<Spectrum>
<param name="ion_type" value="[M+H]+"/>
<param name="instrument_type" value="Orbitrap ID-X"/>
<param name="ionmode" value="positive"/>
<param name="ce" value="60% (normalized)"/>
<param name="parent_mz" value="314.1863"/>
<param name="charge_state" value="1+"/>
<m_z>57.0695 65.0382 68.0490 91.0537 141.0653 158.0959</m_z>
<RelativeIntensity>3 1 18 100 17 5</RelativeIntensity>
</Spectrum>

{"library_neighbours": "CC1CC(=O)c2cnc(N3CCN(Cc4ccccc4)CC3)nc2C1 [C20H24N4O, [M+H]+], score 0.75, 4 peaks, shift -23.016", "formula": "C18H23N3O2", "smiles": "CC(C)(C)OC(=O)N1CC2CC1C(C#N)N2Cc1ccccc1"}
